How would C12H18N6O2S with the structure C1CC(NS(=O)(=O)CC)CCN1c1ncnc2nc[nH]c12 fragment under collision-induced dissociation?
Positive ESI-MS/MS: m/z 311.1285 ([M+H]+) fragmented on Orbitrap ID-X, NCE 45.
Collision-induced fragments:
high (above 30% of base peak):
148.0616 [C6H6N5+] / 174.0774 [C8H8N5+] / 202.1085 [C10H12N5+]
mid (5-30%):
149.0694 [C6H7N5+] / 162.0773 [C7H8N5+] / 189.0882 [C8H9N6+] / 311.1281 [C12H19N6O2S+]
low (below 5%):
136.0616 [C5H6N5+] / 163.0850 [C7H9N5+] / 175.0851 [C8H9N5+] / 185.0821 [C10H9N4+] / 219.1351 [C10H15N6+]
